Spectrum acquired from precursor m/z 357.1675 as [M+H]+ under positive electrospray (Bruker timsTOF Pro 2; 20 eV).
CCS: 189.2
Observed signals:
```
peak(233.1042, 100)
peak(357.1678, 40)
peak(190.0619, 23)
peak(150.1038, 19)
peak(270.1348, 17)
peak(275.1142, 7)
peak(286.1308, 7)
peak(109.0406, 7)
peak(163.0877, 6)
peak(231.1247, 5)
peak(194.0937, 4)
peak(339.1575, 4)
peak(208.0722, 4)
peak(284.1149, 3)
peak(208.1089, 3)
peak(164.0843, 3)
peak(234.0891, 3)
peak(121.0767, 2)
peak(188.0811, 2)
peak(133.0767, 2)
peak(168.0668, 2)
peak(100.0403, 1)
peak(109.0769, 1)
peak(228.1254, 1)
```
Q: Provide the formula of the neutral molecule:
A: C17H20N6O3
Q: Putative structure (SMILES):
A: Cc1oc(-c2cnn(C)c2)nc1C(=O)N1CCOC(c2cnn(C)c2)C1
